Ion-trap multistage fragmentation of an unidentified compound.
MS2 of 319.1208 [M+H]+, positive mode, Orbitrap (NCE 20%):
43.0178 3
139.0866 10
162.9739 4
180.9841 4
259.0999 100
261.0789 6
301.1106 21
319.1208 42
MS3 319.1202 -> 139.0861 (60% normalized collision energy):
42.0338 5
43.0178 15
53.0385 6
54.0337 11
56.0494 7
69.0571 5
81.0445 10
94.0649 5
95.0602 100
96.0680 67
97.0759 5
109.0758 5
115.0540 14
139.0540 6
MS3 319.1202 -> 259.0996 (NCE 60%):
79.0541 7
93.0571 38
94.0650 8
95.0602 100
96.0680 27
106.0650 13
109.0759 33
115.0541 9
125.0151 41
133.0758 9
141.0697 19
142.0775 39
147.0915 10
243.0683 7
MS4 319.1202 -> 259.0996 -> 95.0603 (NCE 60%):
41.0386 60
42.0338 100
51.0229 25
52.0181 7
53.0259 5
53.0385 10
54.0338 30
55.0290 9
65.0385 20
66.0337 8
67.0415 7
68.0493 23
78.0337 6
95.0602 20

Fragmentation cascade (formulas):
C17H20ClN2O2+ -(C10H9ClO)-> C7H11N2O+
C17H20ClN2O2+ -(C2H4O2)-> C15H16ClN2+ -(C10H9Cl)-> C5H7N2+
What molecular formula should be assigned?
C17H19ClN2O2
Identify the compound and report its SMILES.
CC(=O)C1C(c2ccc(Cl)cc2)c2c(n[nH]c2C)CC1(C)O
